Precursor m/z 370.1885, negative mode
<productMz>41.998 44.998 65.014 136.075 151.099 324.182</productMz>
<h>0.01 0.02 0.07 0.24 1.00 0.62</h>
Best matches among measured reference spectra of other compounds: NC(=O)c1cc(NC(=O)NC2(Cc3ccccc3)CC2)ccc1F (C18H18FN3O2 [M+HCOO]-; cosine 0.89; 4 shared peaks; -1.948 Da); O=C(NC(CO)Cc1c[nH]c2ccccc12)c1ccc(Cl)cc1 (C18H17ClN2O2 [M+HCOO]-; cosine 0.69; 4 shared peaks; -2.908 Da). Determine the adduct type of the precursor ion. [M+HCOO]-. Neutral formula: C18H23N5O. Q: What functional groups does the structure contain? urea, benzene ring. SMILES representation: C1(C)c2ccccc2CC1NC(=O)Nc1cc(C)nnc1N(C)C. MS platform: Orbitrap ID-X, MSn scans merged into one pseudo-MS2. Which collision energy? NCE 15/20/40/60 merged.
